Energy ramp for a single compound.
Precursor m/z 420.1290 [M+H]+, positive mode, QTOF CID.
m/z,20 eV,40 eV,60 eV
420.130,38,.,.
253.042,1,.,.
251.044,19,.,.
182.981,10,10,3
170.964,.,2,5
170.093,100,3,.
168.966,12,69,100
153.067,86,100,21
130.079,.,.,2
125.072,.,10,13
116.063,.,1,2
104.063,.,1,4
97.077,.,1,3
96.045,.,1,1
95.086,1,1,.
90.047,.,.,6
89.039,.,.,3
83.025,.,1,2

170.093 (C7H12N3O2+) is most intense at low collision energy but is overtaken by 168.966 (C7H6Br+) at high collision energy.
Which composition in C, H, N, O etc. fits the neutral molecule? C20H26BrN3O2
Identify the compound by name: N-{1-[(4-bromophenyl)methyl]cyclohexyl}-4-(3-methyl-1,2,4-oxadiazol-5-yl)butanamide
Molecular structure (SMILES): Cc1noc(CCCC(=O)NC2(Cc3ccc(Br)cc3)CCCCC2)n1
